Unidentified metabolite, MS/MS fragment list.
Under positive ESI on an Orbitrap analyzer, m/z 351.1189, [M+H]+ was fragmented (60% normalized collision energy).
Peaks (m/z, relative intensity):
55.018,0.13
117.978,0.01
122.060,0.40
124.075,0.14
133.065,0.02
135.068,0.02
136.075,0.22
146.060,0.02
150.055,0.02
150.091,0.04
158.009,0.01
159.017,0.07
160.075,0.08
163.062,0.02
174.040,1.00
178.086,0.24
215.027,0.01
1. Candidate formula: C17H22N2O2S2
2. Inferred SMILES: COc1ccc(NC(=O)CCSc2nc(C(C)(C)C)cs2)cc1
